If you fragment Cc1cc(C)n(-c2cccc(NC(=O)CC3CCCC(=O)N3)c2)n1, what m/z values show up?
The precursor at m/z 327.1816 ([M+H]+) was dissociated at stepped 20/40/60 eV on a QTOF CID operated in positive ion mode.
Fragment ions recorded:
> 30 %:
188.119 [C11H14N3+],327.183 [C18H23N4O2+]
5–30 %:
98.061 [C5H8NO+],132.069 [C8H8N2+],230.130 [C13H16N3O+]
≤ 5 %:
130.067 [C9H8N+],147.090,173.096 [C12H13O+]
